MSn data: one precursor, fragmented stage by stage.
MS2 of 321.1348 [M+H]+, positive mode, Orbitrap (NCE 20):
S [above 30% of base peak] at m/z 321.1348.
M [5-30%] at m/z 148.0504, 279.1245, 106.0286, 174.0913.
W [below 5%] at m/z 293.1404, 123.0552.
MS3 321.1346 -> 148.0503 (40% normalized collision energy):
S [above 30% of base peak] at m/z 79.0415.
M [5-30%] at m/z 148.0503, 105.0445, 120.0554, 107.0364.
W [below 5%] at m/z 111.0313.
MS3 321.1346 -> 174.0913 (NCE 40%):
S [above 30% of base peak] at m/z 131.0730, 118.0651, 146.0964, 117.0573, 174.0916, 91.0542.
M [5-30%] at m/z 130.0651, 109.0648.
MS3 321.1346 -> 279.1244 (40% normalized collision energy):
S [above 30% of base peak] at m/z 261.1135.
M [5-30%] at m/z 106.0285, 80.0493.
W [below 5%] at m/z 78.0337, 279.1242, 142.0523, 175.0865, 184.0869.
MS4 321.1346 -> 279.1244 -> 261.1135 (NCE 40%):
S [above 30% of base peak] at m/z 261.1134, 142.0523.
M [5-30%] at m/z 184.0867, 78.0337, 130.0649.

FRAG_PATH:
C18H17N4O2+ -(C11H11NO)-> C7H6N3O+
C18H17N4O2+ -(C7H5N3O)-> C11H12NO+
C18H17N4O2+ -(C2H2O)-> C16H15N4O+ -(H2O)-> C16H13N4+
FORMULA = C18H16N4O2
SMILES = Cc1cccc(N2CC(c3noc(-c4ccncc4)n3)CC2=O)c1
